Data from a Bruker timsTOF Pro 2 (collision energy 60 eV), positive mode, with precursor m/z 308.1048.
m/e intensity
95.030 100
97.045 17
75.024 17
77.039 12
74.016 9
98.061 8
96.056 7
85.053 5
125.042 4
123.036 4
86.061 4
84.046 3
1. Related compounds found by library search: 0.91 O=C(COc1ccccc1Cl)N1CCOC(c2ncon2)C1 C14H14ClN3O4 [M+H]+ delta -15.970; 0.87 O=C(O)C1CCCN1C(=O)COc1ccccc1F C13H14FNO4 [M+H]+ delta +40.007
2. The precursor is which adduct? [M+H]+
3. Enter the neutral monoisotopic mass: 307.0968
4. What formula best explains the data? C14H14FN3O4
5. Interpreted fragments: 125.042 C7H6FO+; 98.061 C5H8NO+; 97.045 C6H6F+; 95.030 C6H4F+; 86.061 C4H8NO+; 85.053 C4H7NO+; 84.046 C4H6NO+
6. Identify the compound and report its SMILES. O=C(COc1ccc(F)cc1)N1CCOC(c2ncon2)C1
